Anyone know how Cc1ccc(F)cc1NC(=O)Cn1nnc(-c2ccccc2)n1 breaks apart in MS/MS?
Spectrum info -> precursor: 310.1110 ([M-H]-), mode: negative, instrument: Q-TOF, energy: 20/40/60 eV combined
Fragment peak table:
[89.0397] 21 C7H5- / [102.0358] 76 / [104.0507] 21 C7H6N- / [117.0465] 86 / [119.0506] 10 C8H7O- / [124.0572] 10 C7H7FN- / [134.0410] 10 C8H5FN- / [145.0522] 100 C7H5N4- / [150.0355] 6 / [159.0675] 82 C8H7N4- / [282.1049] 32 / [310.1111] 85 C16H13FN5O-.
CCS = 175.1
